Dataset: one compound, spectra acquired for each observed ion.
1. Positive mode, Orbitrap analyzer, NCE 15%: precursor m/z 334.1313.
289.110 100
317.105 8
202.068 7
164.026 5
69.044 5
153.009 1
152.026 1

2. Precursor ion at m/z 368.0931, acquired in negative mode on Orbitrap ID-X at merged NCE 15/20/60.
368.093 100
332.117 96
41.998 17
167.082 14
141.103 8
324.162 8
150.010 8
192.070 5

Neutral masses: 333.1240 from 334.1313 as [M+H]+, 333.1237 from 368.0931 as [M+Cl]-.
formula	C17H20ClN3O2
fragments	from the [M+H]+ precursor, 317.105 C17H18ClN2O2+; 289.110 C16H18ClN2O+; 164.026 C9H7ClN+; 69.044 C3H5N2+
smiles	C1CCCC(NC(=O)Cn2ccc3ccc(Cl)cc32)(C(N)=O)C1
